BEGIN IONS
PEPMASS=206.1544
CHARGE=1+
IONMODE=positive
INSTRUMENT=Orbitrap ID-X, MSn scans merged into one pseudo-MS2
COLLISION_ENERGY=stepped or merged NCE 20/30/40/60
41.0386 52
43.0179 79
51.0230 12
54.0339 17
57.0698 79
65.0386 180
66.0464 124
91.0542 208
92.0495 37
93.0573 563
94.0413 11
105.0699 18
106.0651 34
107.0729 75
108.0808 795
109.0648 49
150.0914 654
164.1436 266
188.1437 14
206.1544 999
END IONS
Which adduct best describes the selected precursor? [M+H]+. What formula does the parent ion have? C13H20NO+. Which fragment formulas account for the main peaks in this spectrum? 164.1436 C11H18N+; 150.0914 C9H12NO+; 108.0808 C7H10N+; 91.0542 C7H7+; 43.0179 C2H3O+. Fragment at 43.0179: C2H3O+. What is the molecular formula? C13H19NO. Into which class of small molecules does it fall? Anilides. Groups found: amide; benzene ring. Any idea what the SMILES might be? CCCCc1ccc(NC(C)=O)c(C)c1.
